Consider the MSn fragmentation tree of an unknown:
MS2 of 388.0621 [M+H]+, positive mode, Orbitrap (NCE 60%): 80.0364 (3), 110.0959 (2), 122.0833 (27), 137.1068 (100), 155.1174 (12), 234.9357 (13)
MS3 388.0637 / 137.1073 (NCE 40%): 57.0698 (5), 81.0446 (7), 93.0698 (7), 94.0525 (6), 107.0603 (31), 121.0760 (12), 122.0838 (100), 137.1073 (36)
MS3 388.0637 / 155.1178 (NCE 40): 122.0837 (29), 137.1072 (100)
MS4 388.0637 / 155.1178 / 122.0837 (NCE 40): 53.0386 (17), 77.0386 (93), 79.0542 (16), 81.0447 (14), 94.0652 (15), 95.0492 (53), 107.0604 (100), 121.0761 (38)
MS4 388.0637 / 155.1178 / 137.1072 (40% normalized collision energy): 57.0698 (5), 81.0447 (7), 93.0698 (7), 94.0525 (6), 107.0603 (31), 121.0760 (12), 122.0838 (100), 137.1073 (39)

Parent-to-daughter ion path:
C13H19IN5O+, minus C5H6IN3O gives C8H13N2+
1. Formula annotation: C13H18IN5O
2. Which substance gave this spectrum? N-[(5-tert-butyl-1H-pyrazol-3-yl)methyl]-4-iodo-1-methyl-1H-pyrazole-5-carboxamide
3. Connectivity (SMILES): Cn1ncc(I)c1C(=O)NCc1cc(C(C)(C)C)n[nH]1
